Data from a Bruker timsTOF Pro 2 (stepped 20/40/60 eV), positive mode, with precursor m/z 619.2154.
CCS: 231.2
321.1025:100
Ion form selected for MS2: [2M+Na]+
Composition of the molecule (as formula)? C14H16F2N2O3
